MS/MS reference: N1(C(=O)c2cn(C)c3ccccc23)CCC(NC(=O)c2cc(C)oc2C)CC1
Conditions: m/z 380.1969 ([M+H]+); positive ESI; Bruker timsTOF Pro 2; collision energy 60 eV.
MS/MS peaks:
77.040:3 103.055:10 128.050:3 130.066:31 158.061:100
Ion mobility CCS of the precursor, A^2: 199.3
